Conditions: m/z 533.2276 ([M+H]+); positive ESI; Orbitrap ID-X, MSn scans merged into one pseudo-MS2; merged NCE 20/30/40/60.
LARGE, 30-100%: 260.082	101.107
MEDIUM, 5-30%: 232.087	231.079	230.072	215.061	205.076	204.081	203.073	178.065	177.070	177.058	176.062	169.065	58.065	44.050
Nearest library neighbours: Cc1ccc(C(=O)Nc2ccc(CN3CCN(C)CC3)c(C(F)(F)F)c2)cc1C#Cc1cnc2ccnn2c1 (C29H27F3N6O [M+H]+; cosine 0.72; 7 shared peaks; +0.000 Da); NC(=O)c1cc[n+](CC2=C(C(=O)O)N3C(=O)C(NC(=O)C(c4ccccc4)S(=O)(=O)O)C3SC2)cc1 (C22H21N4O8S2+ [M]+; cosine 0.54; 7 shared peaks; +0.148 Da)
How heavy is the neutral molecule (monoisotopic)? 532.2198
Which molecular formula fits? C29H27F3N6O
MS2 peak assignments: 260.082 C16H10N3O+, 232.087 C15H10N3+, 101.107 C5H13N2+, 58.065 C3H8N+, 44.050 C2H6N+
Which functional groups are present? amide; tertiary amine; benzene ring; pyridine; piperazine; pyrazole; trifluoromethyl
Predicted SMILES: Cc1ccc(C(=O)Nc2ccc(CN3CCN(C)CC3)c(C(F)(F)F)c2)cc1C#Cc1cnc2[nH]ncc2c1
